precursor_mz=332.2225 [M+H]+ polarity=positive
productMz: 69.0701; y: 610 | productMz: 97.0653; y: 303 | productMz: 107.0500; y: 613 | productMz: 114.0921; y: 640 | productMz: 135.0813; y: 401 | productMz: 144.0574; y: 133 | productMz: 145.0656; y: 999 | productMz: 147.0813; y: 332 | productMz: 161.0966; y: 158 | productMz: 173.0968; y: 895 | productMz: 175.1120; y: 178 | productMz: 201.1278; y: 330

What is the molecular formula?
C20H29NO3
Top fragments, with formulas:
173.0968 C12H13O+; 145.0656 C10H9O+; 114.0921 C6H12NO+
Note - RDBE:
7
Key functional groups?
amide; benzene ring
In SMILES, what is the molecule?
CCOc1ccc(C2(CNC(=O)C3CCCC3)CCOCC2)cc1
Instrument:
Bruker timsTOF Pro 2
CE:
40 eV
Collision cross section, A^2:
185.7
